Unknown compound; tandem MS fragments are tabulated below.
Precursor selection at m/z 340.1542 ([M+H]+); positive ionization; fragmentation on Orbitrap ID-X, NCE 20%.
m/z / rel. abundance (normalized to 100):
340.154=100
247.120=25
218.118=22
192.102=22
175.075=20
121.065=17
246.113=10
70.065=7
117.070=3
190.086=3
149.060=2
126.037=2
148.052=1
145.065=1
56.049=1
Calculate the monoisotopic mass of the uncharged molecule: 339.1471
Identify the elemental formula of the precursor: C20H22NO4+
Top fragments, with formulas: 247.120 C14H17NO3+, 218.118 C13H16NO2+, 192.102 C11H14NO2+
Which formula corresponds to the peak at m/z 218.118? C13H16NO2+
Which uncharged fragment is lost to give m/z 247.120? C6H5O
Which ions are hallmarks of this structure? 70.065 = pyrrolinium (proline/pyrrolidine immonium)
Deduce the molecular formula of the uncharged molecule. C20H21NO4
Degrees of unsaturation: 11
functional_groups: amide, benzene ring, pyrrolidine
Enter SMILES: CC(Oc1ccccc1)C(=O)N1CCC(c2ccc3c(c2)OCO3)C1
